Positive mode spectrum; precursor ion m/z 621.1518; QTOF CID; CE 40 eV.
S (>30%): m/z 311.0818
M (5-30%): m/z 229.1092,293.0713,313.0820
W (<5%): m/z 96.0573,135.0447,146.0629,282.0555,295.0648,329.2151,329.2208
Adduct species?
[2M+H]+
Which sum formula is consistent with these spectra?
C12H14N4O4S
Which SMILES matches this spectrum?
Cc1cc(S(=O)(=O)NCc2nncn2C)ccc1C(=O)O
